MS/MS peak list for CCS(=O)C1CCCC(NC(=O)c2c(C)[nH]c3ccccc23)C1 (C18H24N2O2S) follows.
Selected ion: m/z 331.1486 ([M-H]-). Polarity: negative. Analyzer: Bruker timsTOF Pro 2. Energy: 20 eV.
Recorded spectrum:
Abundant (>30%): 253.135, 331.148
Less abundant (5-30%): 302.110, 303.117
Low abundance (<5%): 130.065, 157.053, 173.072, 199.087, 239.120
CCS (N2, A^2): 201.2
